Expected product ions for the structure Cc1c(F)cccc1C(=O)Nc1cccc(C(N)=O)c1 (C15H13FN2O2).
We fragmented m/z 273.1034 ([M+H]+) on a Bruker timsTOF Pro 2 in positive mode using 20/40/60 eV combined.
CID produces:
peak_mz: 83.029,89.038,109.045,137.040,230.098,256.077,273.104
int: 0.25,0.02,1.00,0.90,0.04,0.97,0.10
label: -,C7H5+,C7H6F+,C8H6FO+,C14H13FNO+,C15H11FNO2+,C15H14FN2O2+
Ion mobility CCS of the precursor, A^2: 169.5
